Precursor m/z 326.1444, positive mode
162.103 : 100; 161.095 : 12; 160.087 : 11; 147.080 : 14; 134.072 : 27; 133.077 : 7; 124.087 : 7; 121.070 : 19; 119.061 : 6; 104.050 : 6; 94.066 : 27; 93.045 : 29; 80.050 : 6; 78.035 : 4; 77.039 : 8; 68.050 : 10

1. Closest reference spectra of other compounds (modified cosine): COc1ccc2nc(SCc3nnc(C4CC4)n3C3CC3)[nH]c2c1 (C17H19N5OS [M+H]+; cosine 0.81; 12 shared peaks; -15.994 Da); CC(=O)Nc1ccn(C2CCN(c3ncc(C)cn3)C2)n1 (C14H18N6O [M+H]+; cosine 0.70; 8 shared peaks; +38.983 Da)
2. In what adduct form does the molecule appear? [M+H]+
3. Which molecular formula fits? C17H19N5S
4. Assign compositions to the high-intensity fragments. 162.103 C9H12N3+, 134.072 C7H8N3+, 93.045 C5H5N2+
5. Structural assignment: Cc1ccc2[nH]c(SCc3nnc(C4CC4)n3C3CC3)nc2c1
6. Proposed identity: 2-{[(4,5-dicyclopropyl-4H-1,2,4-triazol-3-yl)methyl]sulfanyl}-5-methyl-1H-1,3-benzodiazole
7. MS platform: Bruker timsTOF Pro 2
8. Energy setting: 40 eV
9. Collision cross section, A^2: 181.0
